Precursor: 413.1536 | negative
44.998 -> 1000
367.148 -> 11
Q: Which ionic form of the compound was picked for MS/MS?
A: [M+HCOO]-
Q: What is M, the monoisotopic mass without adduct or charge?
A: 368.1548
Q: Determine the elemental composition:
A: C18H22F2N2O4
Q: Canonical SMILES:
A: COc1ccc(C(=O)N2CCC(NC(=O)C3CC3)CC2)cc1OC(F)F
Q: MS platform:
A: Orbitrap ID-X
Q: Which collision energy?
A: 15% (normalized)
